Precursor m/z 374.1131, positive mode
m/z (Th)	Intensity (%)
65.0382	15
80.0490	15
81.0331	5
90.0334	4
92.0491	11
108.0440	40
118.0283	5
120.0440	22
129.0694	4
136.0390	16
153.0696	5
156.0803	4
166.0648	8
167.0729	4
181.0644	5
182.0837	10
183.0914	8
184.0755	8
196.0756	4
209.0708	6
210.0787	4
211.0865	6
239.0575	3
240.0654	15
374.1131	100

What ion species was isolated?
[M+H]+
Which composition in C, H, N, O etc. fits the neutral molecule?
C21H15N3O4
SMILES:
O=C(O)c1ccc(-n2nc(-c3ccccc3O)nc2-c2ccccc2O)cc1
Assigned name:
Deferasirox
Which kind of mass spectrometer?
Orbitrap ID-X
CE:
NCE 20/30/60 merged
